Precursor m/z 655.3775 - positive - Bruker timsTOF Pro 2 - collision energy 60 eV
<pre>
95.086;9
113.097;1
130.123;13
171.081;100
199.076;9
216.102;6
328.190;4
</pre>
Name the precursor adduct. [2M+H]+. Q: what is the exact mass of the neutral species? 327.1834. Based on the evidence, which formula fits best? C20H25NO3. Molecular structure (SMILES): COc1ccc2cccc(CC(=O)NC3CCC(CO)CC3)c2c1. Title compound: 2-(7-methoxynaphthalen-1-yl)-N-[(1s,4s)-4-(hydroxymethyl)cyclohexyl]acetamide.
